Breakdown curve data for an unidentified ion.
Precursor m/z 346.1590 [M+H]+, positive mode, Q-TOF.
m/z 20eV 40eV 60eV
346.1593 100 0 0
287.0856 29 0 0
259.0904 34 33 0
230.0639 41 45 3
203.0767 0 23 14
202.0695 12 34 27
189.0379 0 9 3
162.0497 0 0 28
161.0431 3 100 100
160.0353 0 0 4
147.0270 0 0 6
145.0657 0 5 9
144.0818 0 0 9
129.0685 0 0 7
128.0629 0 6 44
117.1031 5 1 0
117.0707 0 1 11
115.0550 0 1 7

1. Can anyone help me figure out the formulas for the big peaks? 287.0856 C15H15N2O2S+, 259.0904 C14H15N2OS+, 230.0639 C13H12NOS+, 203.0767 C12H13NS+, 202.0695 C12H12NS+
2. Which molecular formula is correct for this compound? C18H23N3O2S
3. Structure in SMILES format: Cc1ccc(-c2nc(C)sc2CC(=O)NCC(=O)NC(C)C)cc1
